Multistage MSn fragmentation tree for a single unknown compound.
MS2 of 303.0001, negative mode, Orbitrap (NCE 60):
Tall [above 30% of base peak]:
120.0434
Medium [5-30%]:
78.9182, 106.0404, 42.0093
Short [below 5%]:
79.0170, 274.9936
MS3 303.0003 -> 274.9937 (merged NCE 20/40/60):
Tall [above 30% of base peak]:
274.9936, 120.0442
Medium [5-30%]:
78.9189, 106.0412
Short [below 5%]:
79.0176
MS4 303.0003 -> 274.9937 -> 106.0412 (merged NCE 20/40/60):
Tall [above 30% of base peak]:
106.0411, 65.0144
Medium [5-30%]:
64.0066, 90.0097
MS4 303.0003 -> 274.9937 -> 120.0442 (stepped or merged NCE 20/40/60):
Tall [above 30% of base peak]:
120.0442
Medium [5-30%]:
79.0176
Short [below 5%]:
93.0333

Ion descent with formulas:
C11H8BrN6- -(N2)-> C11H8BrN4-
What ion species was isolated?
[M-H]-
State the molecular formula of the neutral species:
C11H9BrN6
Annotated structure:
Cc1[nH]ncc1-c1nnnn1-c1ccc(Br)cc1
